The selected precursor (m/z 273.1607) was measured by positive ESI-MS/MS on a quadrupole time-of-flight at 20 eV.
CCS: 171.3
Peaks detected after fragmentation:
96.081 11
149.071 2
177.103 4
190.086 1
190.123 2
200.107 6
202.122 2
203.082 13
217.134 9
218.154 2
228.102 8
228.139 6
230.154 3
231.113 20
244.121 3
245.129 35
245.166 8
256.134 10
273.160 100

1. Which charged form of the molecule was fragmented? [M+H]+
2. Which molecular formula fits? C16H20N2O2
3. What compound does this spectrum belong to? 1-cyano-N-(3-ethoxy-4-methylphenyl)cyclopentane-1-carboxamide
4. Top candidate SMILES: O(CC)c1cc(NC(=O)C2(C#N)CCCC2)ccc1C
